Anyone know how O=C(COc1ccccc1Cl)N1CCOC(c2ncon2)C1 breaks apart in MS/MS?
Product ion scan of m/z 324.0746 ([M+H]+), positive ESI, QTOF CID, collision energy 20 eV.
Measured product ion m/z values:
s (> 30 %) | 140.082,168.078,254.059,296.080,324.075
m (5–30 %) | 86.061,113.072,127.064,128.083,141.011,156.077,226.064
CCS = 168.2
